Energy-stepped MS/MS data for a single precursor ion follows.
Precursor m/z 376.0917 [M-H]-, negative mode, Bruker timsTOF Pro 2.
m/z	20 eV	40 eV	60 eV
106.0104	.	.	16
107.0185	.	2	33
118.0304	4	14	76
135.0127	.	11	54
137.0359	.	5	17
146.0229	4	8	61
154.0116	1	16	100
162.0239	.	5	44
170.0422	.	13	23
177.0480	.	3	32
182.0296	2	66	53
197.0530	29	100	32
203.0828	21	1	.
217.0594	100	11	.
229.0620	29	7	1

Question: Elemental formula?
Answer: C18H14F3N3O3
Question: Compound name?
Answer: 2-[2-(1,2-benzoxazol-3-yl)-N-methylacetamido]-N-(2,3,4-trifluorophenyl)acetamide
Question: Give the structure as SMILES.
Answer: CN(CC(=O)Nc1ccc(F)c(F)c1F)C(=O)Cc1noc2ccccc12
